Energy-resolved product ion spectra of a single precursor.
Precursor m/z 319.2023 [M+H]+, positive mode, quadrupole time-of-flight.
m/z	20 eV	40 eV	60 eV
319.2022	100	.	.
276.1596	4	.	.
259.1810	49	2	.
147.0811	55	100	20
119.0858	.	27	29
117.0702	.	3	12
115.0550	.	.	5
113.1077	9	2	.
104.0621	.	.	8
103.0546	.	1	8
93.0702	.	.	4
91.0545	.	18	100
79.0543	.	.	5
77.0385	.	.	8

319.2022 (C18H27N2O3+) dominates at low energy and 91.0545 (C7H7+) at high energy.
Exercise: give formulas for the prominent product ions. 259.1810 C16H23N2O+, 147.0811 C10H11O+, 119.0858 C9H11+, 117.0702 C9H9+, 91.0545 C7H7+. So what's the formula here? C18H26N2O3. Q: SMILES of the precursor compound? CC(C)c1cccc(C(=O)N2CCN(C(C)CC(=O)O)CC2)c1.
